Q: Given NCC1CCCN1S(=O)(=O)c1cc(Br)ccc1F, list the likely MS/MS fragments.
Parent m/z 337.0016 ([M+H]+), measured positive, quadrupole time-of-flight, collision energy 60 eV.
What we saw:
strong (>30%): 172.940 94.022
medium (5-30%): 200.946
weak (<5%): 160.940 152.935 236.901 82.066
Ion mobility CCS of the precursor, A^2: 166.6
